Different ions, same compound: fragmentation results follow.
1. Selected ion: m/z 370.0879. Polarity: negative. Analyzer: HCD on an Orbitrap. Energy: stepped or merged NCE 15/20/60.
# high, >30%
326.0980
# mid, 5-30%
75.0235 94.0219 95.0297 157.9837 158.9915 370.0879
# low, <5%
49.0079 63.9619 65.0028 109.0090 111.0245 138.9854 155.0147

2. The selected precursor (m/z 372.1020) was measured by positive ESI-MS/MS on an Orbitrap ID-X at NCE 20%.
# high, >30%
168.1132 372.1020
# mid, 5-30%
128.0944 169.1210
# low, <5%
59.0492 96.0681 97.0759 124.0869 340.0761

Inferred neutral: 371.0952 from 370.0879 as [M-H]-; 371.0947 from 372.1020 as [M+H]+
FORMULA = C15H18FN3O5S
FRAGMENTS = from the [M-H]- precursor, 326.0980 C14H17FN3O3S-, 109.0090 C6H2FO-, 95.0297 C6H4F-, 94.0219 C6H3F-, 75.0235 C6H3-
SMILES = COCCn1nc(C)c(NS(=O)(=O)c2ccc(C(=O)O)c(F)c2)c1C
